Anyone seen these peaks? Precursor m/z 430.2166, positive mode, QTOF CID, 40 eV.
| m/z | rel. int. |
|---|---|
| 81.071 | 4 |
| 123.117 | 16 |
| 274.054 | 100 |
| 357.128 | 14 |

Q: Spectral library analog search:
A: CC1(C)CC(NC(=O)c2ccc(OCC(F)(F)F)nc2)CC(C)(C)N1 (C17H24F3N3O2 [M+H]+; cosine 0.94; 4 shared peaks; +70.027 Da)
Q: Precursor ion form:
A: [M+H]+
Q: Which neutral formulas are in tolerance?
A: C23H31N3O3S (+1.7 ppm), C20H38ClF2NS2 (-2.1 ppm), C21H28FN7S (-4.1 ppm), C19H37ClFNO4S (-5.3 ppm), C13H26F3N9O4 (+7.8 ppm); 106 CHNOPSFCl formulas within 10 ppm
Q: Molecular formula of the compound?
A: C23H31N3O3S
Q: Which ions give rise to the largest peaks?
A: 357.128 C19H21N2O3S+, 274.054 C14H12NO3S+, 123.117 C9H15+
Q: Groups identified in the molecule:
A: amide, secondary amine, aniline nitrogen, sulfonamide, benzene ring, piperidine
Q: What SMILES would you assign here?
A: c1(C(=O)NC2CC(C)(C)NC(C)(C)C2)cccc(S(=O)(=O)Nc2cccc(C)c2)c1
